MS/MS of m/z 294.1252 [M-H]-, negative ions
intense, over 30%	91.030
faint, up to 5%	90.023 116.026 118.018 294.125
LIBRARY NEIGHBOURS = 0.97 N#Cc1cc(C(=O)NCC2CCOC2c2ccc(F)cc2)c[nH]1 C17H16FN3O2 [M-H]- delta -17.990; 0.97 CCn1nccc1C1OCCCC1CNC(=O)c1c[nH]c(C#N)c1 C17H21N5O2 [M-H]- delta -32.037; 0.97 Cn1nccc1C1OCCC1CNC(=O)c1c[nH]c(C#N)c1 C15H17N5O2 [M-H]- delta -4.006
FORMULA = C17H17N3O2
SMILES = N#Cc1cc(C(=O)NCC2CCOC2c2ccccc2)c[nH]1
INSTRUMENT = Bruker timsTOF Pro 2
COLLISION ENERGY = 40 eV
CCS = 175.9
